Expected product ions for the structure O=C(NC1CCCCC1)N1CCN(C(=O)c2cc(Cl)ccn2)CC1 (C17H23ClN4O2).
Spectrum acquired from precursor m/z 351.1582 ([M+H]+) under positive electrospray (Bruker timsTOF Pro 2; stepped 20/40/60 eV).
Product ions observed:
**0-5%** 209.0481, 252.0546
**5-30%** 139.0063, 139.9904, 351.1582, 208.0643
**30-100%** 226.0752, 183.0328, 111.9953
Collision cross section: 182.5
